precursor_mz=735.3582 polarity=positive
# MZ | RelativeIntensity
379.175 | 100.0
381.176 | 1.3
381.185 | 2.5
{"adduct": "[2M+Na]+", "formula": "C19H24N4O3", "fragments": "379.175 C19H24N4NaO3+", "instrument": "Bruker timsTOF Pro 2", "collision_energy": "60 eV", "ccs": "258.9"}
